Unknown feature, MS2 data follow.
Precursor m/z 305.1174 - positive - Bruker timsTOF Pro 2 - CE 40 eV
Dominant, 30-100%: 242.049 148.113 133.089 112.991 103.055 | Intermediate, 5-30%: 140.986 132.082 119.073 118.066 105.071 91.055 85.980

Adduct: [M+H]+
Neutral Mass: 304.1091
Precursor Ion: C15H18ClN4O+
Formula: C15H17ClN4O
Groups: amide, tertiary amine, benzene ring, pyrimidine, aryl chloride
Smiles: CN(C)CC(NC(=O)c1ncncc1Cl)c1ccccc1
